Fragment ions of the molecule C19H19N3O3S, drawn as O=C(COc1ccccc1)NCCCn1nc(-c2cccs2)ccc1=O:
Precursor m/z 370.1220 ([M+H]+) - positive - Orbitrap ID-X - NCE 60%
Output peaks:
[42.0337, 8] <C2H4N+> / [99.0676, 100] <C5H9NO+> / [107.0489, 32] <C7H7O+> / [144.0806, 9] <C10H10N+> / [163.0324, 13] <C8H7N2S+> / [191.0273, 67] <C9H7N2OS+> / [192.1018, 14] <C11H14NO2+> / [219.0589, 40] <C11H11N2OS+>
